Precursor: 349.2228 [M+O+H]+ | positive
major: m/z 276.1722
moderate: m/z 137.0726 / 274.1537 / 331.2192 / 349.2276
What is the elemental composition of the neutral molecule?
C18H28N4O2
In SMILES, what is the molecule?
Cc1nn(Cc2ncc(C(C)(C)C)o2)c(C)c1C1COCCN1C
MS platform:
Bruker timsTOF Pro 2
Energy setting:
20 eV
CCS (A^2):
193.8
